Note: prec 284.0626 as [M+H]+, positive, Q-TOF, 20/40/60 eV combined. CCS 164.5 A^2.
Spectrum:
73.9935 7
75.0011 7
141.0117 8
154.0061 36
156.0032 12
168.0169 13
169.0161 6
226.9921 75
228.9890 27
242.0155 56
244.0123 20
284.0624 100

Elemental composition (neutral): C12H14ClN3OS. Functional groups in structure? methoxy; thioether; benzene ring; aryl chloride. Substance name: 3-(5-chloro-2-methoxyphenyl)-5-(propylsulfanyl)-1H-1,2,4-triazole. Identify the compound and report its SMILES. COc1ccc(Cl)cc1-c1n[nH]c(SCCC)n1.
